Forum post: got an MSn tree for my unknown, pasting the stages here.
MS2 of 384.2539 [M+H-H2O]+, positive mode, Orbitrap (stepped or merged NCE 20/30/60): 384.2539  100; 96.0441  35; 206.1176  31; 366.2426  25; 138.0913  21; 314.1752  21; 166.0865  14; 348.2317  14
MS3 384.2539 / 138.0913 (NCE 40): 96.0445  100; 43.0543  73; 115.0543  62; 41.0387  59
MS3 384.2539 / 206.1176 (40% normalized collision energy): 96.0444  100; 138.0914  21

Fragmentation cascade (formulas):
C24H34NO3+, minus C12H18O gives C12H16NO2+
{"formula": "C24H35NO4", "smiles": "CC1=CC2C=C(C)C(C)C3C(CC(C)C)NC(=O)C23C(=O)C=CC(O)C(O)CC1", "name": "Aspochalasin D", "reported_from": "Aspergillus microcysticus, Aspergillus flavipes, Aspergillus neoniveus"}
